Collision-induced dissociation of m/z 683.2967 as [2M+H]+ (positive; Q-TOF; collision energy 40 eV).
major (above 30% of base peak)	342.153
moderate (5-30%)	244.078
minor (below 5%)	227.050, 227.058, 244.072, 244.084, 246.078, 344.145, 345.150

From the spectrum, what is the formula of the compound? C20H23NO2S
Interpreted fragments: 342.153 C20H24NO2S+, 244.078 C14H14NOS+
Structure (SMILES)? O=C(NC1CCC(O)CC1)c1ccc(SCc2ccccc2)cc1
